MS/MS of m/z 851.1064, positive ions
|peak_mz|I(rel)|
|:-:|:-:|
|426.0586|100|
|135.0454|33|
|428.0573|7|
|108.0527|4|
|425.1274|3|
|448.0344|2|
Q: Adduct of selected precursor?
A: [2M+H]+
Q: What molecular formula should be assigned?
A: C20H15N3O4S2
Q: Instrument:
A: Bruker timsTOF Pro 2
Q: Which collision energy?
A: stepped 20/40/60 eV
Q: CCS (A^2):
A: 268.0
